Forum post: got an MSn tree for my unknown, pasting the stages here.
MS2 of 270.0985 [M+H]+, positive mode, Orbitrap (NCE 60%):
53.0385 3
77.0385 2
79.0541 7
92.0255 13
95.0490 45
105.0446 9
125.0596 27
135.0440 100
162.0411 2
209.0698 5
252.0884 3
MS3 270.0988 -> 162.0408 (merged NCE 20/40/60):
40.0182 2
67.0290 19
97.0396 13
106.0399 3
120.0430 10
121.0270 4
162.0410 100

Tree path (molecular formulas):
C13H12N5O2+ -(C7H8O)-> C6H4N5O+
Q: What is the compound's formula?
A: C13H11N5O2
Q: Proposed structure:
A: COc1ccc(C(=O)Nc2nc3ncccn3n2)cc1
